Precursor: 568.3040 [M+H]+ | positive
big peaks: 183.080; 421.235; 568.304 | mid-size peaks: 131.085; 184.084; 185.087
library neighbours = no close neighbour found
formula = C32H37N7O3
precursor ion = C32H38N7O3+
fragments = 421.235 C23H29N6O2+; 131.085 C10H11+
class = Organoheterocyclic compounds > Diazinanes > Piperazines
smiles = O(C)c1cc(OC)ccc1N(C(=O)Nc1c(C)cccc1C)c1cc(Nc2ccc(N3CCN(C)CC3)cc2)ncn1
name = HG-9-91-01
instrument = Orbitrap ID-X
collision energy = NCE 20%
